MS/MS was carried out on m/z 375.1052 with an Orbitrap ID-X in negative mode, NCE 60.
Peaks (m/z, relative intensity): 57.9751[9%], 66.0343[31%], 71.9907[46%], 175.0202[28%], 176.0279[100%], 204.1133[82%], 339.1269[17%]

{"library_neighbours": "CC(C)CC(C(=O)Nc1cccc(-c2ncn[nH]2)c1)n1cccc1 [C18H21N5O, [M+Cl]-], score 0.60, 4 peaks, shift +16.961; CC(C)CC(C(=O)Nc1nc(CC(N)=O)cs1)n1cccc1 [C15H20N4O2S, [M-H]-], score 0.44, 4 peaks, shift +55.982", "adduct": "[M+Cl]-", "formula": "C18H20N4OS", "precursor_ion": "C18H20ClN4OS-", "fragments": "339.1269 C18H19N4OS-, 66.0343 C4H4N-", "neutral_losses": "ClH (hydrogen chloride) to 339.1269", "rdbe": "11", "groups": "amide; pyridine; thiazole", "smiles": "CC(C)CC(C(=O)Nc1nc(-c2cccnc2)cs1)n1cccc1"}
